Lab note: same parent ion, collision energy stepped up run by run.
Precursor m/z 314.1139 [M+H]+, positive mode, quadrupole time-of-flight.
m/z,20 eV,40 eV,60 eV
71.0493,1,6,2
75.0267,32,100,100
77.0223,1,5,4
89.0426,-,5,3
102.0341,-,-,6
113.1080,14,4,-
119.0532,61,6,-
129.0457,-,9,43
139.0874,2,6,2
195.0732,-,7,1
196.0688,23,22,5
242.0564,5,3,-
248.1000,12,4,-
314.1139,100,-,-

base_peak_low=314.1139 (C14H18F2N3OS+); base_peak_high=75.0267 (C3H7S+)
FRAGMENTS	248.1000 C13H12F2N3+; 196.0688 C9H8F2N3+; 119.0532 C5H11OS+; 75.0267 C3H7S+
FORMULA	C14H17F2N3OS
SMILES	CSC(CO)C(C)Nc1nc(C(F)F)nc2ccccc12
